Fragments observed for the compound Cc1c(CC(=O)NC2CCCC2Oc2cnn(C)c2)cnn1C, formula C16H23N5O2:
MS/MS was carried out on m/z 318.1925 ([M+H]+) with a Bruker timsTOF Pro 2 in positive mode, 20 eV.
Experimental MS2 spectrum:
ions = [(318.193, 999, "C16H24N5O2+"), (182.129, 372, "C9H16N3O+"), (84.081, 285, "C5H10N+"), (109.076, 190, "C6H9N2+"), (220.145, 173, "C12H18N3O+"), (137.071, 102, "C7H9N2O+"), (154.098, 36, "C7H12N3O+")]
Ion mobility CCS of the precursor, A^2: 172.4
